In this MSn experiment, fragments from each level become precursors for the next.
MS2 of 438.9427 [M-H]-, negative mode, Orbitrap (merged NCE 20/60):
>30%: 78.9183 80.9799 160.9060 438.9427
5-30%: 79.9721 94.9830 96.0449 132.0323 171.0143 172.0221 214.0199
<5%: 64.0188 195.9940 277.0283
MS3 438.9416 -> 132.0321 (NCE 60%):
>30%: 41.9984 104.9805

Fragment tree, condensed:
C16H12BrN2O4S2- -(C9H8BrO3S2)-> C7H4N2O-
{"formula": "C16H13BrN2O4S2", "smiles": "O=C(NCc1ccco1)c1ccccc1NS(=O)(=O)c1ccc(Br)s1"}
